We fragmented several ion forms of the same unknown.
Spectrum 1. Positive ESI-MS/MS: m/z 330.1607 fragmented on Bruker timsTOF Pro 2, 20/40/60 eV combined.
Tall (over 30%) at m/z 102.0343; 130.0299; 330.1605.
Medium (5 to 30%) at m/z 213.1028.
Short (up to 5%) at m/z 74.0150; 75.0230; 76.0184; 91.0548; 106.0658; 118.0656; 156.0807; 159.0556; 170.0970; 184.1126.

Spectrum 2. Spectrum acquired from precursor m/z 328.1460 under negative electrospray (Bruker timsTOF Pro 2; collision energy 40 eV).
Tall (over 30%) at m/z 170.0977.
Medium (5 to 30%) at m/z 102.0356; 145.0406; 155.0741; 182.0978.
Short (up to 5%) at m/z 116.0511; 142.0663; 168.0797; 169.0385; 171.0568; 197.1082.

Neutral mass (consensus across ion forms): 329.1534 from 330.1607 as [M+H]+; 329.1533 from 328.1460 as [M-H]-
Question: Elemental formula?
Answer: C21H19N3O
Question: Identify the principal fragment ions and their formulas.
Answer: from the [M-H]- precursor, 182.0978 C13H12N-, 170.0977 C12H12N-, 155.0741 C11H9N-, 145.0406 C8H5N2O-, 102.0356 C7H4N-
Question: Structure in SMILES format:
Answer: N#Cc1cccc(C(=O)N2CCC(c3cc4ccccc4[nH]3)CC2)c1
Question: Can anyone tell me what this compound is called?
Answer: 3-[4-(1H-indol-2-yl)piperidine-1-carbonyl]benzonitrile
